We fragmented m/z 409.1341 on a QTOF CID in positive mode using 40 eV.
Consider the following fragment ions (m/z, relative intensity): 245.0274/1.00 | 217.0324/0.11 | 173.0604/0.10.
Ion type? [M+H]+. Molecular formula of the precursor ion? C21H21N4O3S+. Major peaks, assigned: 245.0274 C13H9O3S+; 217.0324 C12H9O2S+. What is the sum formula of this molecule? C21H20N4O3S. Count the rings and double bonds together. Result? 14. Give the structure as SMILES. O=C(c1ccc(-c2ccc3c(c2)OCCO3)s1)N1CCN(c2ncccn2)CC1.
